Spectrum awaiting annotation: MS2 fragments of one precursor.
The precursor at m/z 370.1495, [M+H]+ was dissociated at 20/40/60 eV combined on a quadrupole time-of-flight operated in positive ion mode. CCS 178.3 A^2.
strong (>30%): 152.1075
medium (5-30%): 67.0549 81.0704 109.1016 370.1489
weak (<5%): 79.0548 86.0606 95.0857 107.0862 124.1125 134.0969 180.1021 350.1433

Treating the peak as [M+H]+ leaves a neutral of 370.1495 - 1.0073 = 369.1422 Da.
Mass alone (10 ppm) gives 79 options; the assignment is C16H18F3N5O2, error +2.6 ppm, RDBE 9.
Here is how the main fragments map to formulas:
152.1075 C9H14NO+, loss of C7H5F3N4O
124.1125 C8H14N+, loss of C8H5F3N4O2
109.1016 C8H13+, loss of C8H6F3N5O2
81.0704 C6H9+, loss of C10H10F3N5O2
79.0548 C6H7+, loss of C10H12F3N5O2
67.0549 C5H7+, loss of C11H12F3N5O2
Identified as 3-cyclopentyl-3-{3-[1-methyl-3-(trifluoromethyl)-1H-pyrazol-4-yl]-1,2,4-oxadiazol-5-yl}pyrrolidin-2-one (C16H18F3N5O2); SMILES: FC(F)(F)c1nn(C)cc1-c1noc(C2(C3CCCC3)CCNC2=O)n1
Exact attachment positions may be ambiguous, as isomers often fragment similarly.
